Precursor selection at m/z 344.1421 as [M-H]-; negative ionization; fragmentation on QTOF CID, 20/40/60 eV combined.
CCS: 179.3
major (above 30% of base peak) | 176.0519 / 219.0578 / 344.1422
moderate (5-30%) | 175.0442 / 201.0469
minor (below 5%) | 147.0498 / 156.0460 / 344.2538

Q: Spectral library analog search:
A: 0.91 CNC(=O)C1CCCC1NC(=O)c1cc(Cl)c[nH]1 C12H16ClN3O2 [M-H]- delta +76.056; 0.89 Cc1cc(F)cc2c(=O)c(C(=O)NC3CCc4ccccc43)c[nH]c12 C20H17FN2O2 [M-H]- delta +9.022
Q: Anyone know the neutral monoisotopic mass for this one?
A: 345.1489
Q: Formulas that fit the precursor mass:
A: C11H20FN9OS (-0.5 ppm), C18H20FN3O3 (+1.5 ppm), C14H29Cl2NO4 (+5.8 ppm); 59 CHNOPSFCl formulas within 10 ppm
Q: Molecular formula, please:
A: C18H20FN3O3
Q: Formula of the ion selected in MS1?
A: C18H19FN3O3-
Q: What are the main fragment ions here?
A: 219.0578 C11H8FN2O2-; 176.0519 C10H7FNO-; 175.0442 C10H6FNO-
Q: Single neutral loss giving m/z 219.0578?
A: C7H11NO
Q: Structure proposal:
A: Cc1cc(F)cc2c(=O)c(C(=O)NCCC(=O)N3CCCC3)c[nH]c12
Q: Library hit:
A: 6-fluoro-8-methyl-4-oxo-N-[3-oxo-3-(pyrrolidin-1-yl)propyl]-1,4-dihydroquinoline-3-carboxamide
